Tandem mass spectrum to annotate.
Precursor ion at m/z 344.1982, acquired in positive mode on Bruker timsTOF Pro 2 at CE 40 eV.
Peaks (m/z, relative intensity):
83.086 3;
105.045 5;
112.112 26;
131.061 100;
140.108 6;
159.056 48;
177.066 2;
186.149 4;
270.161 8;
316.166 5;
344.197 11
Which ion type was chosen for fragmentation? [M+H]+
Exact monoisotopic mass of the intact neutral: 343.1896
Can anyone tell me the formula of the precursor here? C19H26N3O3+
What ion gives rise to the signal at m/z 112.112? C7H14N+
What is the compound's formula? C19H25N3O3
Predicted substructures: ester; amide; pyridine; pyrrolidine; imidazole
Report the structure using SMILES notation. CCOC(=O)C1(C(C)C)CCN(C(=O)Cc2cn3ccccc3n2)C1
